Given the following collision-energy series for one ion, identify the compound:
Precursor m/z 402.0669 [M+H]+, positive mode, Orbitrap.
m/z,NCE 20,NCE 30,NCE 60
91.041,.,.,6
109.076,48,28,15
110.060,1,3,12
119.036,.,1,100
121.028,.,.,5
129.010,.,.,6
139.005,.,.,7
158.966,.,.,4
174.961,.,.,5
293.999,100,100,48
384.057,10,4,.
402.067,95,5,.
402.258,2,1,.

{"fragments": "384.057 C19H15ClN3O2S+, 293.999 C13H9ClNO3S+, 109.076 C6H9N2+", "formula": "C19H16ClN3O3S", "smiles": "n1ccccc1CNC(=O)c1ccc(NS(=O)(=O)c2cccc(Cl)c2)cc1"}
